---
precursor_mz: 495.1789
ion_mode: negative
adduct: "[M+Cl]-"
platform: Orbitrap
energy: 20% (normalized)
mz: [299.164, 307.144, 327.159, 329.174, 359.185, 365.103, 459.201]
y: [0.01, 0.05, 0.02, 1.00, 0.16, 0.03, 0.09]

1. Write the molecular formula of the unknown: C25H32O8
2. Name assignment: Prednisolone hemisuccinate
3. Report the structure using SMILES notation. O=C(COC(=O)CCC(=O)O)C1(O)CCC2C3CCC4=CC(=O)C=CC4(C)C3C(O)CC21C
